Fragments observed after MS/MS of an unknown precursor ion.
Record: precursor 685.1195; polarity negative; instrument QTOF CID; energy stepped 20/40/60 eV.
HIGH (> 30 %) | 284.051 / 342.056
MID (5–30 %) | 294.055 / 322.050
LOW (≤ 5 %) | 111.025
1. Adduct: [2M-H]-
2. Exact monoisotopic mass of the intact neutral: 343.0638
3. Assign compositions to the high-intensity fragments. 322.050 C13H12N3O5S-; 294.055 C12H12N3O4S-; 284.051 C11H11FN3O3S-
4. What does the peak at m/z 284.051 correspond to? C11H11FN3O3S-
5. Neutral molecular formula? C13H14FN3O5S
6. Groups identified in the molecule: carboxylic acid, sulfonamide, benzene ring, pyrazole, aryl fluoride
7. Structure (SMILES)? Cn1nccc1CNS(=O)(=O)c1ccc(OCC(=O)O)c(F)c1
